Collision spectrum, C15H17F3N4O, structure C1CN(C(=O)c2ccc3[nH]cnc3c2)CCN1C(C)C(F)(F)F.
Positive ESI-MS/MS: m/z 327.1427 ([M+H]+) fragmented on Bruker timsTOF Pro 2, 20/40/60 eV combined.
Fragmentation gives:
peaks:
  85.076: 30  # C4H9N2+
  90.034: 67
  117.045: 370  # C7H5N2+
  118.053: 325  # C7H6N2+
  132.069: 41
  145.040: 969  # C8H5N2O+
  147.054: 32
  257.140: 50  # C14H17N4O+
  327.144: 999  # C15H18F3N4O+
Collision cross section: 184.2
